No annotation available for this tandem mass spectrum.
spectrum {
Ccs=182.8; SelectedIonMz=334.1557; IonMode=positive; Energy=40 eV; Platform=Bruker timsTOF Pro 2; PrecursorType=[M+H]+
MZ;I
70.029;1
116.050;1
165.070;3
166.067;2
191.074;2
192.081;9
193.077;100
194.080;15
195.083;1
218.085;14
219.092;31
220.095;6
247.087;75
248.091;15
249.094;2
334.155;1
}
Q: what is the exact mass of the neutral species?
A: 333.1477
Q: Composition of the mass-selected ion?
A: C20H20N3O2+
Q: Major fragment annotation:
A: 247.087 C16H11N2O+; 219.092 C15H11N2+; 218.085 C15H10N2+
Q: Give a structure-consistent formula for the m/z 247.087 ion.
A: C16H11N2O+
Q: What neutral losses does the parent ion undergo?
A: C4H9NO (morpholine) to 247.087
Q: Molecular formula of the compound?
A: C20H19N3O2
Q: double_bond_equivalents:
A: 13
Q: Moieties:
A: amide, benzene ring, morpholine, pyrazole
Q: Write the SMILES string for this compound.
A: C1COCCN1C(=O)c1cccc(-n2nccc2-c2ccccc2)c1
